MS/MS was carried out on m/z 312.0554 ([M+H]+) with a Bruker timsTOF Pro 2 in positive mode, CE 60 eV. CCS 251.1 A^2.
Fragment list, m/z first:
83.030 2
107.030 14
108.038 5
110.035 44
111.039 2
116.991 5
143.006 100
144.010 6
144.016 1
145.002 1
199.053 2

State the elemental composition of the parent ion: C13H12ClFN3O3+
Candidate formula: C13H11ClFN3O3
Calc. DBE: 9
Give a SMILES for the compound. COC(=O)c1n[nH]cc1NC(=O)Cc1c(F)cccc1Cl
